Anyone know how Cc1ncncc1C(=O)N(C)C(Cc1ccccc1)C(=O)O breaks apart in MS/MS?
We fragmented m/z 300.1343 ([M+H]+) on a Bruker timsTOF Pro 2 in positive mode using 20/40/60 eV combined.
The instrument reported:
n	mass	relative abundance
1	300.1350	100
2	180.1027	45
3	134.0972	55
4	121.0403	54
5	119.0735	10
6	94.0528	7
7	94.0293	21
8	93.0453	16
